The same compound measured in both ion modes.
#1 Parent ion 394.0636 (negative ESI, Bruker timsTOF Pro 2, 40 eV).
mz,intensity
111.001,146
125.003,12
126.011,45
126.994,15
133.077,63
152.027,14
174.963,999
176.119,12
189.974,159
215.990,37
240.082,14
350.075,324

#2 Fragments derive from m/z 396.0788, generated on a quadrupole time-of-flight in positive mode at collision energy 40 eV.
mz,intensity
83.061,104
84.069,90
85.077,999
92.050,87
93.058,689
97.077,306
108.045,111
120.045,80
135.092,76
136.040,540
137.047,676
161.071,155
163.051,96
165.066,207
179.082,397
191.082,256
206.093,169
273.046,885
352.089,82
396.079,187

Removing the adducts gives 395.0709 from 394.0636 as [M-H]-; 395.0715 from 396.0788 as [M+H]+.
Question: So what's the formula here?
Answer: C17H18ClN3O4S
Question: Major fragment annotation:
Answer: from the [M+H]+ precursor, 273.046 C11H14ClN2O2S+; 179.082 C9H11N2O2+; 136.040 C7H6NO2+; 93.058 C6H7N+; 85.077 C4H9N2+
Question: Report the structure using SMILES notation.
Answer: O=C(O)c1cccnc1CN1CCN(S(=O)(=O)c2cccc(Cl)c2)CC1
